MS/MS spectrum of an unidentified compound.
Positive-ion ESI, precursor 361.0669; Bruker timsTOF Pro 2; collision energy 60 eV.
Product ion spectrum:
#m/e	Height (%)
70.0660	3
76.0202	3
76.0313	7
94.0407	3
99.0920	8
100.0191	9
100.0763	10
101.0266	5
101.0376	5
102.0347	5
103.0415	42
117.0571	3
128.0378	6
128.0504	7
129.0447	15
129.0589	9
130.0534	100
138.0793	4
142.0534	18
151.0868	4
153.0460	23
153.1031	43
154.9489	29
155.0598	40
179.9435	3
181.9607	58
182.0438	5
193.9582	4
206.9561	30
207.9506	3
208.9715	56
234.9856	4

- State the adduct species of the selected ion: [M+H]+
- What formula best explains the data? C16H17BrN4O
- Annotated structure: CC(C)(C)c1noc(C2CN(c3ccc(Br)cc3C#N)C2)n1
